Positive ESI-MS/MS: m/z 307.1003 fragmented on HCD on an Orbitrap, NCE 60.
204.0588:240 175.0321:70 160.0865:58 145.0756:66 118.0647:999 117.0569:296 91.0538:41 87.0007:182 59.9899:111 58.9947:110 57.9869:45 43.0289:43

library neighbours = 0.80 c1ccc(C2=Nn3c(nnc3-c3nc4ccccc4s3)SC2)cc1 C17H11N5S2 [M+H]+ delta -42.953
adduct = [M+H]+
formula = C17H14N4S
fragments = 204.0588 C10H10N3S+; 118.0647 C8H8N+; 117.0569 C8H7N+
smiles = Cc1cccc(-c2nc3n(n2)N=C(c2ccccc2)CS3)c1
name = 2-(3-methylphenyl)-6-phenyl-7H-[1,2,4]triazolo[5,1-b][1,3,4]thiadiazine
